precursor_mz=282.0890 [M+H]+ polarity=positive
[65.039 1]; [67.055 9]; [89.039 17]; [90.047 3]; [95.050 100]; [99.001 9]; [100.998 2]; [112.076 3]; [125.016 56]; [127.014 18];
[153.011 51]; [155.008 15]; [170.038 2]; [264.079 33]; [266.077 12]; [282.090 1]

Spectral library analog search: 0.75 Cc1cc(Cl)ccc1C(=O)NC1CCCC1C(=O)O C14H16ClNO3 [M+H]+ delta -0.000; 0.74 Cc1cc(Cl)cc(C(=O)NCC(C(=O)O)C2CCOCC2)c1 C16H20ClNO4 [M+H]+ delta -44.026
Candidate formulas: C14H16ClNO3 (-0.5 ppm), C11H17ClFNO4 (-4.6 ppm), C15H11N3O3 (+6.0 ppm), C12H13ClFN5 (-9.3 ppm); 32 CHNOPSFCl formulas within 10 ppm
Composition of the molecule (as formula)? C14H16ClNO3
What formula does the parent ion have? C14H17ClNO3+
Propose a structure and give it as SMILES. Cc1cc(Cl)cc(C(=O)NC2CCCC2C(=O)O)c1
Instrument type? Bruker timsTOF Pro 2
CE: stepped 20/40/60 eV
Collision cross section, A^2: 165.5
